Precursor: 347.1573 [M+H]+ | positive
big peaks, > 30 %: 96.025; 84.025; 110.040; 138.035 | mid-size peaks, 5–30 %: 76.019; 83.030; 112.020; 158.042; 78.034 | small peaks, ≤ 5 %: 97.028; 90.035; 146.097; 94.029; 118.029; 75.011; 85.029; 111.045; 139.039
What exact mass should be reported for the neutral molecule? 346.1493. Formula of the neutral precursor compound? C19H20F2N2O2. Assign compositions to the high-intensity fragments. 138.035 C7H5FNO+, 110.040 C6H5FN+, 76.019 C5H2N+. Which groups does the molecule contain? amide, benzene ring, pyridine. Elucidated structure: CC1(C)CCN(C(=O)c2ncccc2OCC(F)F)c2ccccc21. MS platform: Bruker timsTOF Pro 2. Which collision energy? 60 eV. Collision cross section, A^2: 174.1.
